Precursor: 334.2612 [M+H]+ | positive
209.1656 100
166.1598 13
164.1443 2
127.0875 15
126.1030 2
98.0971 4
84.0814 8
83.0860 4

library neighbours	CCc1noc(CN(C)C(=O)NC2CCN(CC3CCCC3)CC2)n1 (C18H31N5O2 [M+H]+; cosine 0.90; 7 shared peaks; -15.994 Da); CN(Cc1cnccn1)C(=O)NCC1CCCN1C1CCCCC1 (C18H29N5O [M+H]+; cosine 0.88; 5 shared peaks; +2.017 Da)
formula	C18H31N5O
diagnostic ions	84.0814 = tetrahydropyridinium (piperidine type)
smiles	CN(CCn1cccn1)C(=O)NC1CCN(CC2CCCC2)CC1
name	1-[1-(cyclopentylmethyl)piperidin-4-yl]-3-methyl-3-[2-(1H-pyrazol-1-yl)ethyl]urea
instrument	Bruker timsTOF Pro 2
collision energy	40 eV
ccs	181.5
